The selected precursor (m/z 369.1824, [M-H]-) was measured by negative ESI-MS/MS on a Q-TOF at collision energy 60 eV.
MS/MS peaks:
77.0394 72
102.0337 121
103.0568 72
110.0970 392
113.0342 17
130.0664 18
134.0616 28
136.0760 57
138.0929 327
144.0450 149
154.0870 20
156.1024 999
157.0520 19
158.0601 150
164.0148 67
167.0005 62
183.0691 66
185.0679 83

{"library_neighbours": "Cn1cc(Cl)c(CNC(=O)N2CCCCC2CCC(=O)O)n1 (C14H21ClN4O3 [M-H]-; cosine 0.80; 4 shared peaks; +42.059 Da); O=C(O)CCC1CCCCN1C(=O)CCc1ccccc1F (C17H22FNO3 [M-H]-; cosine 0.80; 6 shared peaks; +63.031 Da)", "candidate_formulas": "C21H26N2O4 (+1.1 ppm), C13H30N4O6S (+2.9 ppm), C15H27N6O3P (+3.9 ppm), C16H32F2N2OS2 (-7.4 ppm), C18H36Cl2OS (+8.9 ppm); 62 CHNOPSFCl formulas within 10 ppm", "formula": "C21H26N2O4", "fragments": "158.0601 C10H8NO-; 156.1024 C8H14NO2-; 144.0450 C9H6NO-; 138.0929 C8H12NO-; 136.0760 C8H10NO-; 110.0970 C7H12N-; 77.0394 C6H5-", "smiles": "O=C(O)CCC1CCCCN1C(=O)CCCc1ncc(-c2ccccc2)o1"}
